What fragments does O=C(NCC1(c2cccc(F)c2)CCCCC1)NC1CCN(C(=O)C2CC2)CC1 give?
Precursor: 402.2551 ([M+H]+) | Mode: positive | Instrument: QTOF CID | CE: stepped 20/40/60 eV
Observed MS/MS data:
**+++ (>30%)** 84.081 109.045 152.108 169.134 402.255
**++ (5-30%)** 127.087 195.113 208.150
Ion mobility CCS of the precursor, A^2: 194.1
